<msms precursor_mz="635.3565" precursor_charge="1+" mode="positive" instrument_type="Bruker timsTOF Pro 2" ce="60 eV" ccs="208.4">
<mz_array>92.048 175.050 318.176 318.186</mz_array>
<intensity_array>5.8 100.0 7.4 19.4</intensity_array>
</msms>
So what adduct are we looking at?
[2M+H]+
Top-ranked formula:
C17H23N3O3
Putative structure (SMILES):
CC(C)CC1COCCN1C(=O)c1ccc2c(c1)[nH]c(=O)n2C
